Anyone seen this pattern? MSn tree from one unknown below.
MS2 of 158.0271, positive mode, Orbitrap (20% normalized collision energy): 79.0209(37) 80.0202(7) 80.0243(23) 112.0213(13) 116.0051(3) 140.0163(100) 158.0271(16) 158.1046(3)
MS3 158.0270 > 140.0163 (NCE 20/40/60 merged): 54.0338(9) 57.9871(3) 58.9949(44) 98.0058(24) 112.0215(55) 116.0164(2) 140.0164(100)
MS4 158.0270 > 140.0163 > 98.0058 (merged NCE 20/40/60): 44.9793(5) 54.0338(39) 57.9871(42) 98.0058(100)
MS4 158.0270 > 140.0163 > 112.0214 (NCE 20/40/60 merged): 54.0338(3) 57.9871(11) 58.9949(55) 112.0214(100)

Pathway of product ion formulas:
C6H8NO2S+ -(H2O)-> C6H6NOS+ -(C2H2O)-> C4H4NS+
C6H8NO2S+ -(H2O)-> C6H6NOS+ -(CO)-> C5H6NS+
Precursor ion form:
[M+H]+
Empirical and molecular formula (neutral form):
C6H7NO2S
Elucidated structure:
O=C(O)CCc1nccs1
Assigned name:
3-(2-Thiazolyl)propionic acid
